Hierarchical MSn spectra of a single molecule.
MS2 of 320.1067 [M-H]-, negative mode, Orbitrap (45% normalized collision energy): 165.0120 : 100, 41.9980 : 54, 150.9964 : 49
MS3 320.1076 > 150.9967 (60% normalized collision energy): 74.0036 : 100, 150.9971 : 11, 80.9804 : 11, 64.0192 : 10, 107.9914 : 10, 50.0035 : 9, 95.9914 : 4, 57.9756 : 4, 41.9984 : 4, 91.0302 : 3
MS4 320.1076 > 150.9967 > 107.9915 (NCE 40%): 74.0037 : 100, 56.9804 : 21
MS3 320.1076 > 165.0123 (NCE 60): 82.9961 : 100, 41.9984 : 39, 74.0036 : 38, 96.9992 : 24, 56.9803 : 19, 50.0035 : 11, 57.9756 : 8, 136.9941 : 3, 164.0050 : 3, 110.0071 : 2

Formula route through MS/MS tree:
C15H18N3O3S- -(C9H15NO2)-> C6H3N2OS- -(CHNO)-> C5H2NS-
C15H18N3O3S- -(C8H13NO2)-> C7H5N2OS-
1. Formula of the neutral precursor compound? C15H19N3O3S
2. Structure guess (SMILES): O=C(Cn1cnc2sccc2c1=O)NCC1(O)CCCCC1
